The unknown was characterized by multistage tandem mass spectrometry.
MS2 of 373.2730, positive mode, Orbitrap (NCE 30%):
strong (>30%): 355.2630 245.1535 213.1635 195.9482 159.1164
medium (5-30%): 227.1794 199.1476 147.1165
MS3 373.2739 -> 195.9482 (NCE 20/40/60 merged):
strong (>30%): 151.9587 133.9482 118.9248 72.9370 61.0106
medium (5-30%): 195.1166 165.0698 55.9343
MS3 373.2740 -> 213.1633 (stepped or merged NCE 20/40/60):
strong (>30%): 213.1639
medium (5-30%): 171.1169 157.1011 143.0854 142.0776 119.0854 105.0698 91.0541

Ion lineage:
C24H37O3+ -(C8H16O3)-> C16H21+
Adduct	[M+H-2H2O]+
Formula	C24H40O5
Np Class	Terpenoids; Steroids
Smiles	CC(CCC(=O)O)C1CCC2C3C(O)CC4CC(O)CCC4(C)C3CC(O)C12C
Name	cholic acid
